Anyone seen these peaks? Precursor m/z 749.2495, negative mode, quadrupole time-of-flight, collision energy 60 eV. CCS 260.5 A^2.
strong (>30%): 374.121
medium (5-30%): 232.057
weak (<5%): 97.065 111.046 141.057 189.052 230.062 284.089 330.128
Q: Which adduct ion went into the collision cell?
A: [2M-H]-
Q: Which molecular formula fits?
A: C20H19F2NO4
Q: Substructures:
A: carboxylic acid, amide, benzene ring, aryl fluoride
Q: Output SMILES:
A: O=C(O)CC1(NC(=O)c2ccc(-c3ccc(F)cc3)cc2F)CCOCC1
Q: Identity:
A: 2-(4-{3,4'-difluoro-[1,1'-biphenyl]-4-amido}oxan-4-yl)acetic acid
